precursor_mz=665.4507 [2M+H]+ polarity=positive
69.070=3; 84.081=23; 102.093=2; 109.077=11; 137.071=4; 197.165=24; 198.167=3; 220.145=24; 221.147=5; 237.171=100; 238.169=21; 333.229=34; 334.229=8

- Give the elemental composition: C18H28N4O2
- Unsaturation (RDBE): 7
- Enter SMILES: Cc1n[nH]c(C)c1CC(=O)N1CCCC(NC(=O)C2CCCC2)C1
- Proposed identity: N-[(3R)-1-[2-(3,5-dimethyl-1H-pyrazol-4-yl)acetyl]piperidin-3-yl]cyclopentanecarboxamide
- Which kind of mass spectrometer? Bruker timsTOF Pro 2
- Collision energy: 60 eV
- Collision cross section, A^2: 265.4
